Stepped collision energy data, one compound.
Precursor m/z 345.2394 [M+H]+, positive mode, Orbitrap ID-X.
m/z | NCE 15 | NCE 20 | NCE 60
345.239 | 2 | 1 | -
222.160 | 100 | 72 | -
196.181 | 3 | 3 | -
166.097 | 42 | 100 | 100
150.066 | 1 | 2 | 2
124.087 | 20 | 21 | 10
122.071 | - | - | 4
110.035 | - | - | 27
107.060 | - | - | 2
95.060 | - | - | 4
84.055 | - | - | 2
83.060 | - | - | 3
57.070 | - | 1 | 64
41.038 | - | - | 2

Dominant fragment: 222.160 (C12H20N3O+) at low energy, 166.097 (C8H12N3O+) at high energy.
Which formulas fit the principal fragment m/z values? 222.160 C12H20N3O+; 166.097 C8H12N3O+; 124.087 C6H10N3+; 57.070 C4H9+
Elemental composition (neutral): C18H28N6O
SMILES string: Cc1nccc(CNC(=O)Nc2cc(C(C)(C)C)nn2C(C)(C)C)n1
